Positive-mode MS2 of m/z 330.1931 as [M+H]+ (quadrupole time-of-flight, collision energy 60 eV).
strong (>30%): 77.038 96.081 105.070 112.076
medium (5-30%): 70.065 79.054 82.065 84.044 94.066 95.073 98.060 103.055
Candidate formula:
C17H23N5O2
Which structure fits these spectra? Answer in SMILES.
c1ccc(CNC(=O)CN2CCC(O)(Cn3ccnn3)C2)cc1C
